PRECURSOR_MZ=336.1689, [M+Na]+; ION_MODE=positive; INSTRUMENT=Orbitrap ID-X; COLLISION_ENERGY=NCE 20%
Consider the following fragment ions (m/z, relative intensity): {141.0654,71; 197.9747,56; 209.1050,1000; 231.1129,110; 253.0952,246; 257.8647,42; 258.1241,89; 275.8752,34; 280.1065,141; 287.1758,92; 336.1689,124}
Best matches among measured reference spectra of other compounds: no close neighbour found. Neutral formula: C18H23N3O2. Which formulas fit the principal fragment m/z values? 287.1758 C17H23N2O2+; 280.1065 C14H15N3NaO2+; 253.0952 C13H14N2NaO2+; 231.1129 C13H15N2O2+; 209.1050 C12H14N2Na+. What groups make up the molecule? tertiary amine; nitrile; carbamate; benzene ring; piperazine; pyrrolidine. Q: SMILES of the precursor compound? CC(C)(C)OC(=O)N1CC2CC1C(C#N)N2Cc1ccccc1.
